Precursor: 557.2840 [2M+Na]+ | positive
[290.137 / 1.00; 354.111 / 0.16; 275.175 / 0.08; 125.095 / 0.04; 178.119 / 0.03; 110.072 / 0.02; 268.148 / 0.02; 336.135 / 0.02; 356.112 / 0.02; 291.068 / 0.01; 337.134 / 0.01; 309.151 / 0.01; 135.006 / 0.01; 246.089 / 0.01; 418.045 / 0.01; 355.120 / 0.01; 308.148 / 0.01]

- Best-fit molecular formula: C14H21NO4
- Write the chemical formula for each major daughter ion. 290.137 C14H21NNaO4+; 178.119 C9H17NNaO+; 125.095 C8H13O+
- Top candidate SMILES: C1(C(=O)NC2CC(OCC)C23CCC3)CC1C(=O)O
- Which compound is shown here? 2-({3-ethoxyspiro[3.3]heptan-1-yl}carbamoyl)cyclopropane-1-carboxylic acid
- Instrument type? Bruker timsTOF Pro 2
- Energy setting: stepped 20/40/60 eV
- Collision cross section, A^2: 225.8
